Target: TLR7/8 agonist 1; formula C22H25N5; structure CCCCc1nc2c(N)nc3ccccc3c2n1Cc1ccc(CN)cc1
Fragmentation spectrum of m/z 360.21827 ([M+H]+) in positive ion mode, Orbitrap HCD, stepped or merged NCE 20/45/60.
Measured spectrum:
79.05412 3
91.05417 21
93.06977 69
95.04906 8
103.05415 6
120.08069 100
197.08237 5
198.09017 6
239.12968 6
241.14523 27
343.19266 4
360.21853 56
